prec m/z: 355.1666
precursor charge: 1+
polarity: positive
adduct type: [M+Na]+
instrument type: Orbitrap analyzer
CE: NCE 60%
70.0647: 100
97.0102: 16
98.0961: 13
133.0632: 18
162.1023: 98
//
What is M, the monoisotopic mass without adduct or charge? 332.1770
Which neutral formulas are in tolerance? C15H28N2O4S (+1.2 ppm), C18H25ClN4 (+1.8 ppm), C8H23ClF2N10 (+3.0 ppm), C17H30Cl2N2 (-3.7 ppm); 17 CHNOPSFCl formulas within 5 ppm
Identify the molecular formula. C15H28N2O4S
Give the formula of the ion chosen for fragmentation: C15H28N2NaO4S+
Main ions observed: 98.0961 C6H12N+, 70.0647 C4H8N+
In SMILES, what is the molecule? CN(CC1CCN(C(=O)OC(C)(C)C)CC1)S(=O)(=O)C1CC1
Exam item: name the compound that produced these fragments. tert-butyl 4-[(N-methylcyclopropanesulfonamido)methyl]piperidine-1-carboxylate
